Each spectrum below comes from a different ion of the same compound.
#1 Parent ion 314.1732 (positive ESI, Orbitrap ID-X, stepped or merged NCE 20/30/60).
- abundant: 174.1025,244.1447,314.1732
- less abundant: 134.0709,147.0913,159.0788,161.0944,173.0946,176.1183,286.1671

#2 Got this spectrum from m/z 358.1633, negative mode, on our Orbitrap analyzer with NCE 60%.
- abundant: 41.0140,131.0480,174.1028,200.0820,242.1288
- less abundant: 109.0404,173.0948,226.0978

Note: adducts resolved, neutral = 313.1659 from 314.1732 as [M+H]+, 313.1651 from 358.1633 as [M+HCOO]-.
What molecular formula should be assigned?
C15H19N7O
Interpreted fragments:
from the [M+HCOO]- precursor, 242.1288 C14H16N3O-, 226.0978 C13H12N3O-, 200.0820 C11H10N3O-
What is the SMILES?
CC(C)c1nc2ccc(NC(=O)CCCn3cnnn3)cc2[nH]1
